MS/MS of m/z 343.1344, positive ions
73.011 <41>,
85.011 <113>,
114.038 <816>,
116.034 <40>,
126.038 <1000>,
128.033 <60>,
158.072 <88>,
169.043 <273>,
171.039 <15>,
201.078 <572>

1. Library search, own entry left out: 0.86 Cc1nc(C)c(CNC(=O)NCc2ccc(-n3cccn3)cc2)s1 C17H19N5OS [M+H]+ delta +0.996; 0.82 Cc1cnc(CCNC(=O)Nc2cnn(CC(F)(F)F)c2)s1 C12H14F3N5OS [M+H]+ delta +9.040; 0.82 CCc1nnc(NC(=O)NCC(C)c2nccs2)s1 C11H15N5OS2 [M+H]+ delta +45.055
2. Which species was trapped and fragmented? [M+H]+
3. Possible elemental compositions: C11H22N2O10 (-0.9 ppm), C16H18N6OS (+2.5 ppm), C13H24FO7P (+8.1 ppm), C20H20ClFN2 (-8.1 ppm); 72 CHNOPSFCl formulas within 10 ppm
4. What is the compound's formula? C16H18N6OS
5. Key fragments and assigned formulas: 201.078 C10H9N4O+; 169.043 C7H9N2OS+; 158.072 C9H8N3+; 126.038 C6H8NS+; 114.038 C5H8NS+
6. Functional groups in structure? urea; benzene ring; thiazole
7. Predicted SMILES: Cc1nc(C)c(CNC(=O)NCc2cccc(-n3cncn3)c2)s1
8. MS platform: Bruker timsTOF Pro 2
9. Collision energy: 40 eV
10. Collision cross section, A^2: 169.3
